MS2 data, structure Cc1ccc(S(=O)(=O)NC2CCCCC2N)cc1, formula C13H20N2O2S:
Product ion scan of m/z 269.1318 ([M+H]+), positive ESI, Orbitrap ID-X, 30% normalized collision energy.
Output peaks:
tall (30-100%): 81.0695	98.0960	155.0158	252.1055
medium (5-30%): 56.0492	96.0804	109.0645	119.0600	172.0426	184.0425	269.1324
short (0-5%): 139.0211
